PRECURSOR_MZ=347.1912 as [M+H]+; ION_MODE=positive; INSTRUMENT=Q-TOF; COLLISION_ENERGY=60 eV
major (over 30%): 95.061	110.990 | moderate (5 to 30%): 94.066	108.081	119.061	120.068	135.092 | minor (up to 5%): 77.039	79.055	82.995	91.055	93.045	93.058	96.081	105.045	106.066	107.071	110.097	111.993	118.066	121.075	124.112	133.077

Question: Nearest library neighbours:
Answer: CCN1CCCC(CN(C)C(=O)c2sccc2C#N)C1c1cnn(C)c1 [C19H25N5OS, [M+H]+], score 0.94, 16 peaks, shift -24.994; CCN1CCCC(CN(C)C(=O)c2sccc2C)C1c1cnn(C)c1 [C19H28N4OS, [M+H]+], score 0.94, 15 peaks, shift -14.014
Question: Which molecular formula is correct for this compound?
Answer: C18H26N4OS
Question: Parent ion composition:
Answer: C18H27N4OS+
Question: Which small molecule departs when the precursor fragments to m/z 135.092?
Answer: C10H16N2OS
Question: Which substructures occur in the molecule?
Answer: amide; tertiary amine; piperidine; thiophene; pyrazole
Question: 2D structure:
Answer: c1nn(C)cc1C1C(CN(C)C(=O)c2cccs2)CCCN1CC
